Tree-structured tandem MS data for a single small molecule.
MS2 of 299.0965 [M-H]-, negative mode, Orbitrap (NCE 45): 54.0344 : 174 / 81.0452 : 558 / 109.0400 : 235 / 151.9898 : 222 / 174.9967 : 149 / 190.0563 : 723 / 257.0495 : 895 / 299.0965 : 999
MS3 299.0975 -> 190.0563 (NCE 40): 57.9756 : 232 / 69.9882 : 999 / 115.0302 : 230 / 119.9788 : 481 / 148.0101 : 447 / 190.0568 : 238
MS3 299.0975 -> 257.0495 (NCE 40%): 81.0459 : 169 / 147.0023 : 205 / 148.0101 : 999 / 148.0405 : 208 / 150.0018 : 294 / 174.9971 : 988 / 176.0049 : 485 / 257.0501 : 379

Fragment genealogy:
C15H15N4OS- -(C5H5N2O)-> C10H10N2S-
C15H15N4OS- -(C3H6)-> C12H9N4OS-
1. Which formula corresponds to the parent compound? C15H16N4OS
2. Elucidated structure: C1c2sc(NC(=O)c3ccn(C)n3)c(C#N)c2CCC1C
